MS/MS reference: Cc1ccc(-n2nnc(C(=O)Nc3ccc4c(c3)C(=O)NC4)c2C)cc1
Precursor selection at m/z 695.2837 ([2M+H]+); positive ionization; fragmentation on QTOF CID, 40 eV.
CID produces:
(348.1465) 999 "C19H18N5O2+"
(200.0829) 602 "C11H10N3O+"
(172.0768) 438
(320.1398) 178
(132.0818) 152
(277.1347) 137
(144.0819) 78
(146.0976) 64
(218.0934) 60
(175.0510) 44 "C9H7N2O2+"
(292.1452) 42
(213.0667) 28
(189.0667) 27
CCS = 277.6
